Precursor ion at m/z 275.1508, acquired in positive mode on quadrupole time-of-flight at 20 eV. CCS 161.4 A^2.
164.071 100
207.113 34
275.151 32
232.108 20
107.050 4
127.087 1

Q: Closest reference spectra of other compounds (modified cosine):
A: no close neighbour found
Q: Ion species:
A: [M+H]+
Q: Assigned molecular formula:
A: C14H18N4O2
Q: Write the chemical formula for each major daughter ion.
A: 207.113 C11H15N2O2+; 164.071 C9H10NO2+; 107.050 C7H7O+
Q: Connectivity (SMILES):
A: NC(=O)COc1cccc(CNCCn2cccn2)c1
